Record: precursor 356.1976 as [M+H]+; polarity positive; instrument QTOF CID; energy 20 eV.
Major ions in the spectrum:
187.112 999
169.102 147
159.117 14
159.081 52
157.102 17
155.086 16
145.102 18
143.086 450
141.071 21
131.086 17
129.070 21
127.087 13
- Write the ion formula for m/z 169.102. C13H13+
- Neutral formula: C20H25N3O3
- IHD? 10
- Can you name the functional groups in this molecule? urea; benzene ring
- Inferred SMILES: CCc1onc(C)c1NC(=O)NC1c2ccccc2CC12CCOCC2
